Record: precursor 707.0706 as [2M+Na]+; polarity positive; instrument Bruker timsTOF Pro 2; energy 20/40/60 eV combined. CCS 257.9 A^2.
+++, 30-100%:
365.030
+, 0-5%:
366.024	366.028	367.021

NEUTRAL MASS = 342.0398
FORMULA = C13H9F3N4O2S
